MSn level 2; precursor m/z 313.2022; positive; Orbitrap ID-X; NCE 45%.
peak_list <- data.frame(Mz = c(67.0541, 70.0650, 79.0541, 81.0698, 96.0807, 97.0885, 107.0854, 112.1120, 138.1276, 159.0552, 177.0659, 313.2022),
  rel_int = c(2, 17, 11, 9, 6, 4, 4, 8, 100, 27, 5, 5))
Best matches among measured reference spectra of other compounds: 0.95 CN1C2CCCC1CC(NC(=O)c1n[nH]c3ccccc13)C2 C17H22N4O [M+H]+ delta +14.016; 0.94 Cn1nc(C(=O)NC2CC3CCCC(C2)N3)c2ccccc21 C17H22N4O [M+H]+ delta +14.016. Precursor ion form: [M+H]+. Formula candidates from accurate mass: C18H24N4O (-0.3 ppm), C18H32S2 (+1.2 ppm), C10H28N6O3S (+1.8 ppm); 11 CHNOPSFCl formulas within 5 ppm. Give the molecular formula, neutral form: C18H24N4O. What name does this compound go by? exo-Granisetron. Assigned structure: CN1C2CCCC1CC(NC(=O)c1nn(C)c3ccccc13)C2.
